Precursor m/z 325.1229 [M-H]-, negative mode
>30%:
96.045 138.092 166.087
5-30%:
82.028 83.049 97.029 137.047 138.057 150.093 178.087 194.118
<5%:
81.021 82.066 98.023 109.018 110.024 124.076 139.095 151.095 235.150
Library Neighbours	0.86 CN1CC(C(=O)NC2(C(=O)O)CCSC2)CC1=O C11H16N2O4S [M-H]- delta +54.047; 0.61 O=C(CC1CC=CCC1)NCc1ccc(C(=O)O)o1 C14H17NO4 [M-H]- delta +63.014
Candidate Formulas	C15H22N2O4S (+0.5 ppm), C17H23ClO4 (+5.2 ppm), C12H21ClF2N4O2 (-5.9 ppm), C13H19FN6OS (-7.2 ppm), C14H25Cl2FN2O (-8.0 ppm); 54 CHNOPSFCl formulas within 10 ppm
Formula	C15H22N2O4S
Fragments	178.087 C10H12NO2-; 166.087 C9H12NO2-; 150.093 C9H12NO-; 138.092 C8H12NO-; 97.029 C5H5O2-; 96.045 C5H6NO-; 83.049 C5H7O-; 82.028 C4H4NO-
Smiles	O=C(NC1(C(=O)O)CCSC1)C1CC(=O)N(C2CCCC2)C1
Instrument	Bruker timsTOF Pro 2
Collision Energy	60 eV
Ccs	197.0
